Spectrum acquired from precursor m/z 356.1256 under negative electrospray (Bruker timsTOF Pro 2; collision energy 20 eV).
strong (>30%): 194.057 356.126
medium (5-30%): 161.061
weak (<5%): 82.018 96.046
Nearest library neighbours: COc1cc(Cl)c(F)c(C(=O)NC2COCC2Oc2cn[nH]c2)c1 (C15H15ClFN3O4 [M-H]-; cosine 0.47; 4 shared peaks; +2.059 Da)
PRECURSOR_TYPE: [M-H]-
Possible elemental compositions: C24H17F2N (-0.1 ppm), C18H25ClFNOS (-0.2 ppm), C18H19N3O5 (+1.1 ppm), C12H25Cl2N5O3 (-1.6 ppm); 77 CHNOPSFCl formulas within 10 ppm
Formula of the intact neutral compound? C18H19N3O5
Which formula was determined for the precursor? C18H18N3O5-
Annotate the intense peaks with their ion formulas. 194.057 C8H8N3O3-; 161.061 C10H9O2-
Neutral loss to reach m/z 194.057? C10H10O2
Can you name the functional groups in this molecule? amide, methoxy, benzene ring, furan, pyrazole
Elucidated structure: C(=O)(NC1COCC1Oc1cn[nH]c1)c1oc2ccccc2c1COC
